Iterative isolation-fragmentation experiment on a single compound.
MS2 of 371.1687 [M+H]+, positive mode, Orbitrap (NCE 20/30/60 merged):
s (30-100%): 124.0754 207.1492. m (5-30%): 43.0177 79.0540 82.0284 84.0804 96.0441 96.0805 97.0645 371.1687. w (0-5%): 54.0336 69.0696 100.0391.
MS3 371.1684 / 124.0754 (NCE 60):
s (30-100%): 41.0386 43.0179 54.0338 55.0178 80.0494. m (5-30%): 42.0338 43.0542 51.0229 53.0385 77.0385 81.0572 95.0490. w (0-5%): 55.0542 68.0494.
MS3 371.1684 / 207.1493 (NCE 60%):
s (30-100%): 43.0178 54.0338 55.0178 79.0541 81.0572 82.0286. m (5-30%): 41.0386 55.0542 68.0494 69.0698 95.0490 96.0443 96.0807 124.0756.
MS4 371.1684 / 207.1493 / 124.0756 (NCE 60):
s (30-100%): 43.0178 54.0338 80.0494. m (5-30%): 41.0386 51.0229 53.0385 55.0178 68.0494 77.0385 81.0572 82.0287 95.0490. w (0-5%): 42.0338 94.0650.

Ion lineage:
C17H22F3N4O2+, minus C10H12F3N3O gives C7H10NO+
C17H22F3N4O2+, minus C5H3F3N2O gives C12H19N2O+, minus C5H9N gives C7H10NO+
{"formula": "C17H21F3N4O2", "smiles": "CC(C)c1ocnc1CN1CCC(Oc2nccc(C(F)(F)F)n2)CC1"}
